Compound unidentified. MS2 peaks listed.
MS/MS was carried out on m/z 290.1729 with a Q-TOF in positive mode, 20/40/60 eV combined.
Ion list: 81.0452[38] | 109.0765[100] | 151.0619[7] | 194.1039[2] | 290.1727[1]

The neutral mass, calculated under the [M+H]+ assumption, is 290.1729 - 1.0073 = 289.1656 Da.
formula_candidates=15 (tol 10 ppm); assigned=C13H19N7O; error=+1.8 ppm; rdbe=8
Top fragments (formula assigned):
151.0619 C6H7N4O+, loss of C7H13N3
109.0765 C6H9N2+, loss of C7H11N5O
81.0452 C4H5N2+, loss of C9H15N5O
Fragmentation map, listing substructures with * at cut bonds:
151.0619 *C(=O)c1nc2n(n1)CCCN2
109.0765 *Cc1cnn(CC)c1
Confirmed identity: N-[(1-ethyl-1H-pyrazol-4-yl)methyl]-N-methyl-4H,5H,6H,7H-[1,2,4]triazolo[1,5-a]pyrimidine-2-carboxamide, C13H19N7O, CCn1cc(CN(C)C(=O)c2nc3n(n2)CCCN3)cn1
